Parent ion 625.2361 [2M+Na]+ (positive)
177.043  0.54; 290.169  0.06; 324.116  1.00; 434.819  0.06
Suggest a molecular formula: C16H19N3OS
Rings/DBs: 9
Which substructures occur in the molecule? amide, aniline nitrogen, benzene ring, thiazole
Canonical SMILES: O=C(c1cccc(N(C)C)c1)N(c1nc(C)cs1)C1CC1
MS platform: Bruker timsTOF Pro 2
Energy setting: 60 eV
CCS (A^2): 254.0
